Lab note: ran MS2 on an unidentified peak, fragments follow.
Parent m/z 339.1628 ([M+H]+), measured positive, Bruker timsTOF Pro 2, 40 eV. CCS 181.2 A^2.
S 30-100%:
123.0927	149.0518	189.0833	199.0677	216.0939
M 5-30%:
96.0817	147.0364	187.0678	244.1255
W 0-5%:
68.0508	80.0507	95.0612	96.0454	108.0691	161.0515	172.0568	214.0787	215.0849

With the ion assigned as [M+H]+, the free molecule has mass 339.1628 - 1.0073 = 338.1555.
Of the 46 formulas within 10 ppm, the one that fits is C19H19FN4O (+3.6 ppm, RDBE 12).
Assigned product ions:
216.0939 C12H11FN3+, loss of C7H9NO
199.0677 C12H8FN2+, loss of C7H12N2O
189.0833 C11H10FN2+, loss of C8H10N2O
187.0678 C11H8FN2+, loss of C8H12N2O
149.0518 C8H6FN2+, loss of C11H14N2O
147.0364 C8H4FN2+, loss of C11H16N2O
96.0817 C6H10N+, loss of C13H10FN3O
Thus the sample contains 1-(4-cyano-2-fluorophenyl)-N-ethyl-N-(pyridin-4-yl)pyrrolidine-3-carboxamide (C19H19FN4O), drawn as CCN(C(=O)C1CCN(c2ccc(C#N)cc2F)C1)c1ccncc1.
